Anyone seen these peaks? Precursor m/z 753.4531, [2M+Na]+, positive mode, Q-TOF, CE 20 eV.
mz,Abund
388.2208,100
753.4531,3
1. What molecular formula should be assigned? C19H31N3O4
